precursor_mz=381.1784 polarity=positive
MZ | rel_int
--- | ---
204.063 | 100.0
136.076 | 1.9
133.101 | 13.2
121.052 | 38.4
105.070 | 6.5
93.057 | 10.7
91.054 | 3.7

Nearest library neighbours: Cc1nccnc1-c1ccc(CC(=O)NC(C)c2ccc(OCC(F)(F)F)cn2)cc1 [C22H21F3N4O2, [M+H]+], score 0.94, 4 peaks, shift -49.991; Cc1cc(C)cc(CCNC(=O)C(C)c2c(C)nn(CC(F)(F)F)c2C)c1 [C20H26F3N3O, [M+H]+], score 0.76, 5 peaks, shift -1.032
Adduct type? [M+H]+
From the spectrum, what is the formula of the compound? C20H23F3N2O2
Assign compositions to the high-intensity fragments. 204.063 C9H9F3NO+; 133.101 C10H13+; 121.052 C7H7NO+
Indicative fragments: 91.054 = benzyl/tropylium
Inferred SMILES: CC(C)c1ccc(CC(=O)NC(C)c2ccc(OCC(F)(F)F)cn2)cc1
Instrument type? Orbitrap ID-X
CE: NCE 60%
